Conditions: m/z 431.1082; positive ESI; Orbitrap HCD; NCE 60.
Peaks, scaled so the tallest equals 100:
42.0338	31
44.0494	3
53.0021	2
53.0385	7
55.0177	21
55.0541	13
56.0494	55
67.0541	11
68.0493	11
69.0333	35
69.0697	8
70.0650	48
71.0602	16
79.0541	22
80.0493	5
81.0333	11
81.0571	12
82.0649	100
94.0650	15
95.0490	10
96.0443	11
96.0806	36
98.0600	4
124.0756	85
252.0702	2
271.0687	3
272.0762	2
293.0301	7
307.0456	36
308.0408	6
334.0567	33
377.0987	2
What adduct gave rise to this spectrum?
[M+H]+
Best-fit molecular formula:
C21H17ClF2N4O2
Predicted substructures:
amide, phenol, benzene ring, piperazine, pyrimidine, aryl fluoride, aryl chloride
Structural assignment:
C=CC(=O)N1CCN(c2ncnc3c(F)c(-c4c(O)cccc4F)c(Cl)cc23)CC1
